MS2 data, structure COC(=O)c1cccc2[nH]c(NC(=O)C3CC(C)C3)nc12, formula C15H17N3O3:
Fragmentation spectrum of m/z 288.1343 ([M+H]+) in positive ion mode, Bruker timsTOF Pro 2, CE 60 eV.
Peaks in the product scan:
strong (>30%): 105.045 132.056 160.051
medium (5-30%): 78.034
CCS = 170.2
